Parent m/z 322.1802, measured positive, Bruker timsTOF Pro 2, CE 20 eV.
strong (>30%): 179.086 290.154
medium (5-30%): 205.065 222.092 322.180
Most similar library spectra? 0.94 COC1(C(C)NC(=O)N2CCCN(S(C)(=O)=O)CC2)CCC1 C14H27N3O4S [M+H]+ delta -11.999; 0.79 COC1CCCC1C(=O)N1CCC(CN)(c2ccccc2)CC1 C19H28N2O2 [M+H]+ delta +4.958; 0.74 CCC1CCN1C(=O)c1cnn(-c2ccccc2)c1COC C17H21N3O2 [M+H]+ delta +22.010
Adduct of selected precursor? [M+H]+
MolecularFormula: C13H27N3O4S
Interpreted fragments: 290.154 C12H24N3O3S+; 222.092 C7H16N3O3S+; 205.065 C7H13N2O3S+; 179.086 C6H15N2O2S+
Which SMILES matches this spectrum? CCC(C)(CNC(=O)N1CCCN(S(C)(=O)=O)CC1)OC
Name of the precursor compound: 4-methanesulfonyl-N-(2-methoxy-2-methylbutyl)-1,4-diazepane-1-carboxamide
